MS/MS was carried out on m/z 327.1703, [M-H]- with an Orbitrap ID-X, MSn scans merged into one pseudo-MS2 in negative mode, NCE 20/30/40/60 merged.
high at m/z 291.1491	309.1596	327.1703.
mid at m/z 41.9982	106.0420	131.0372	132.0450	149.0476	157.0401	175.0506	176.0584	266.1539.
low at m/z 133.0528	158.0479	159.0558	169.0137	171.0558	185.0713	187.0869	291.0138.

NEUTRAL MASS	328.1787
CANDIDATE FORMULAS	C12H21FN8O2 (+1.3 ppm), C16H28ClF3O (-1.5 ppm), C19H24N2O3 (-3.4 ppm); 18 CHNOPSFCl formulas within 5 ppm
FORMULA	C19H24N2O3
NEUTRAL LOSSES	H2O (water) to 309.1596; H4O2 (two waters) to 291.1491
DIAGNOSTIC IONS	41.9982 = cyanate
CLASS	Benzoic acids and derivatives
SMILES	CC(CCc1ccccc1)NCC(O)c1ccc(O)c(C(N)=O)c1
NAME	labetalol
